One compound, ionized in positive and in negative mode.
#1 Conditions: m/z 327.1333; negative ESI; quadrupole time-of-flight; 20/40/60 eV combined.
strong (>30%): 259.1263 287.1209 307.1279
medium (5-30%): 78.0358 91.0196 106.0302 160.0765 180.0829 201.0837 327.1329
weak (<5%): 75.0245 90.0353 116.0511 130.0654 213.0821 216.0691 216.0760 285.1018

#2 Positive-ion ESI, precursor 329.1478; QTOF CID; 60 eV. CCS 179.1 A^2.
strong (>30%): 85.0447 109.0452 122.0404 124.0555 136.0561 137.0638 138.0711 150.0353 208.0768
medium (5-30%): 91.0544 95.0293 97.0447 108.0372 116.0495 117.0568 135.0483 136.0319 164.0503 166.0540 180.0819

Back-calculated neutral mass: 328.1406 from 327.1333 as [M-H]-, 328.1405 from 329.1478 as [M+H]+.
Provide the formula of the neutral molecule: C16H19F3N2O2
What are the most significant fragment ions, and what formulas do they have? from the [M+H]+ precursor, 208.0768 C11H11FNO2+; 150.0353 C8H5FNO+; 136.0561 C8H7FN+; 122.0404 C7H5FN+; 109.0452 C7H6F+
SMILES: O=C(NCC1CC(F)(F)C1)c1ccc(N2CCOCC2)c(F)c1
Compound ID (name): N-[(3,3-difluorocyclobutyl)methyl]-3-fluoro-4-(morpholin-4-yl)benzamide
